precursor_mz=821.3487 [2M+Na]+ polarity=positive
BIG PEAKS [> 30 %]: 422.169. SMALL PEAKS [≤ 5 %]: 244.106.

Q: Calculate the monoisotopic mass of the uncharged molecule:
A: 399.1794
Q: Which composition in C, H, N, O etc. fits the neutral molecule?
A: C21H25N3O5
Q: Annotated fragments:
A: 422.169 C21H25N3NaO5+
Q: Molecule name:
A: 5-{2-[2-(2,6-dimethoxyphenyl)acetyl]-2-azabicyclo[2.1.1]hexan-5-yl}-N,N-dimethyl-1,3-oxazole-4-carboxamide
Q: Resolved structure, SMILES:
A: COc1cccc(OC)c1CC(=O)N1CC2CC1C2c1ocnc1C(=O)N(C)C
Q: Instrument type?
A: Bruker timsTOF Pro 2
Q: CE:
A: 60 eV
Q: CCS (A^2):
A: 268.1
